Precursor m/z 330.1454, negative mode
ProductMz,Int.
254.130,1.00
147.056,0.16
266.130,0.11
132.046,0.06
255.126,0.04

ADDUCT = [M+HCOO]-
CANDIDATE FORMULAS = C16H19N3O2 (-1.9 ppm), C8H21ClFN7O (-2.9 ppm), C11H22F3N3S (-5.1 ppm), C10H24ClN3O4 (+5.8 ppm), C14H24NO3P (-7.7 ppm); 21 CHNOPSFCl formulas within 10 ppm
FORMULA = C16H19N3O2
FRAGMENTS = 266.130 C16H16N3O-; 254.130 C15H16N3O-; 147.056 C8H7N2O-; 132.046 C8H6NO-
GROUPS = alcohol, urea, benzene ring, pyridine
SMILES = Cc1ccc(CNC(=O)NC(CO)c2ccccc2)cn1
NAME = 1-[(1S)-2-hydroxy-1-phenylethyl]-3-[(6-methylpyridin-3-yl)methyl]urea
INSTRUMENT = Bruker timsTOF Pro 2
COLLISION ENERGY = 20 eV
CCS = 183.7
